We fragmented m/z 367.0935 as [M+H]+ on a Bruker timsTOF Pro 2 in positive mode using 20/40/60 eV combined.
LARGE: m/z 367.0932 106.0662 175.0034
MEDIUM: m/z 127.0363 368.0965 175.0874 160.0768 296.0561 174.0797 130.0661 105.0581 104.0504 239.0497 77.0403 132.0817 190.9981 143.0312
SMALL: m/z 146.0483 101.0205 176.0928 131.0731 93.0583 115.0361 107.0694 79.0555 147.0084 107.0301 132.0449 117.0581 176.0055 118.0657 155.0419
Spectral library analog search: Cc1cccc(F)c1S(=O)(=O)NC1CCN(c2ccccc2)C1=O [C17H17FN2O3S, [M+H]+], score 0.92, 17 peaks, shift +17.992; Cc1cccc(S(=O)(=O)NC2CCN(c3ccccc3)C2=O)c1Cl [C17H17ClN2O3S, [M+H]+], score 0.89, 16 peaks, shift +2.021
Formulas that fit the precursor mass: C16H21ClF2O3S (-1.6 ppm), C17H16F2N2O3S (+3.4 ppm), C14H21Cl2FN4S (+3.9 ppm), C19H17ClF2O3 (+7.6 ppm); 148 CHNOPSFCl formulas within 10 ppm
Determine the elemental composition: C17H16F2N2O3S
Major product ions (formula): 190.9981 C7H5F2O2S+; 175.0034 C7H5F2OS+; 127.0363 C7H5F2+
Which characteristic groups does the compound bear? lactam, sulfonamide, benzene ring, aryl fluoride
Translate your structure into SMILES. Cc1cc(F)c(S(=O)(=O)NC2CCN(c3ccccc3)C2=O)cc1F
